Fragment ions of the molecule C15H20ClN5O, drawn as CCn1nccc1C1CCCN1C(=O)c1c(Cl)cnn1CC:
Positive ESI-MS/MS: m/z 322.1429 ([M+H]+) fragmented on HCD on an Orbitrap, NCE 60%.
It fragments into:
157.0162|100 [C6H6ClN2O+]
128.9848|50 [C4H2ClN2O+]
146.9955|19
121.0757|18 [C7H9N2+]
97.0757|15 [C5H9N2+]
69.0444|14 [C3H5N2+]
149.1072|11 [C9H13N2+]
94.0648|8 [C6H8N+]
81.0444|4 [C4H5N2+]
109.0757|3 [C6H9N2+]
70.0648|2 [C4H8N+]
